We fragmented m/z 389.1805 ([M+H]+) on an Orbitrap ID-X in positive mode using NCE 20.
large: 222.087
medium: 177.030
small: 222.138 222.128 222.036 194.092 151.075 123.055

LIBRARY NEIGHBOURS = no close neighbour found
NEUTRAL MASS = 388.1747
FORMULA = C19H24N4O5
FRAGMENTS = 222.087 C10H12N3O3+, 194.092 C9H12N3O2+, 177.030 C8H5N2O3+
SMILES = CCNC(=O)Nc1ccc(OCC(=O)NCc2cc(OC)cc(OC)c2)nc1
NAME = N-[(3,5-DIMETHOXYPHENYL)METHYL]-2-({5-[(ETHYLCARBAMOYL)AMINO]PYRIDIN-2-YL}OXY)ACETAMIDE
